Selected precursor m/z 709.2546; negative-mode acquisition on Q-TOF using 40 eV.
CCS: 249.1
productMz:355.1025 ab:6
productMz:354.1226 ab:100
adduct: [2M-H]-
neutral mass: 355.1308
formula: C17H17F4N3O
